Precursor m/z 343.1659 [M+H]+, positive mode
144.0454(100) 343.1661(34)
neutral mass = 342.1580
formula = C19H22N2O4
precursor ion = C19H23N2O4+
fragments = 144.0454 C9H6NO+
smiles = O=C(O)C1CCOC1C1CCN(C(=O)c2ccc3[nH]ccc3c2)CC1
instrument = Bruker timsTOF Pro 2
collision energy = 20 eV
ccs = 185.9
